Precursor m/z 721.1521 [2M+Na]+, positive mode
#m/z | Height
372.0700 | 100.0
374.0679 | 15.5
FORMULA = C14H15ClF3N3O2
INSTRUMENT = Bruker timsTOF Pro 2
COLLISION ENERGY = 40 eV
CCS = 242.1
